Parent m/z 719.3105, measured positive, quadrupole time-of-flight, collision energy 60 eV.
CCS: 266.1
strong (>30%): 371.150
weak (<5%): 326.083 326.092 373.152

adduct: [2M+Na]+
neutral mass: 348.1598
formula: C17H21FN4O3
